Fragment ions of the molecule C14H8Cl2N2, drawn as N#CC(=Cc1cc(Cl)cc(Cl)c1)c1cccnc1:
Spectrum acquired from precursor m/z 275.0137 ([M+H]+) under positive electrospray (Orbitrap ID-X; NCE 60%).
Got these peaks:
239.0378;1000 <C14H8ClN2+>
213.0346;890 <C13H8ClN+>
205.0765;718 <C14H9N2+>
275.0147;573 <C14H9Cl2N2+>
248.0035;523 <C13H8Cl2N+>
178.0655;381 <C13H8N+>
177.0577;349 <C13H7N+>
204.0687;233 <C14H8N2+>
186.0235;225
203.0608;200 <C14H7N2+>
257.9879;141 <C14H6Cl2N+>
212.0268;136 <C13H7ClN+>
207.9720;125
78.0338;125 <C5H4N+>
240.0455;84 <C14H9ClN2+>
